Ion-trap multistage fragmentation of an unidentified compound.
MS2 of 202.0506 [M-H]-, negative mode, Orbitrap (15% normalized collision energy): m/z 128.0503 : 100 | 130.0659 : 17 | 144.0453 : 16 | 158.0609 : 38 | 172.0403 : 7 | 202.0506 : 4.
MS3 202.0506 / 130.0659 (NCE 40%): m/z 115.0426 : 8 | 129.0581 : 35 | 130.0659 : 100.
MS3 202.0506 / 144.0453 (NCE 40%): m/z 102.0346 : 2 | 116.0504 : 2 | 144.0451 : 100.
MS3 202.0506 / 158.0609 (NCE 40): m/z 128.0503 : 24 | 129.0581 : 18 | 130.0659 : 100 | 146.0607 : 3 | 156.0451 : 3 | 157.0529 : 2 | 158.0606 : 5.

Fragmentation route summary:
C11H8NO3-, minus C2O3 gives C9H8N-
C11H8NO3-, minus C2H2O2 gives C9H6NO-
C11H8NO3-, minus CO2 gives C10H8NO-
1. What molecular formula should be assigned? C11H9NO3
2. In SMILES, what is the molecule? COc1c(C(=O)O)cnc2ccccc12
